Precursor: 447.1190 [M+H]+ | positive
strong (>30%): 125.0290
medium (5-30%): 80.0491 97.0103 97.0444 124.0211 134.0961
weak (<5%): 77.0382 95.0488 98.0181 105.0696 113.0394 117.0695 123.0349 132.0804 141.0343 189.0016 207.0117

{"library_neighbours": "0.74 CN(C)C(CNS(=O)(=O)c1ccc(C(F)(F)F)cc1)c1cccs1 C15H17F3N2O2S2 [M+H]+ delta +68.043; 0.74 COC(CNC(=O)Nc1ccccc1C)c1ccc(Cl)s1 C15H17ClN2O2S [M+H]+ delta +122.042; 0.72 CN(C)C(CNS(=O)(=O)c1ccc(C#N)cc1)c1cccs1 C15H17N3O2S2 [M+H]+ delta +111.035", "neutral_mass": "446.1134", "candidate_formulas": "C18H24Cl2N4O5 (-1.5 ppm), C22H23FN2O3S2 (-3.8 ppm), C36H14 (+4.9 ppm); 163 CHNOPSFCl formulas within 5 ppm", "formula": "C22H23FN2O3S2", "smiles": "COc1ccc(F)cc1S(=O)(=O)NCC(c1cccs1)N1CCc2ccccc2C1", "instrument": "Orbitrap ID-X", "collision_energy": "NCE 60%"}
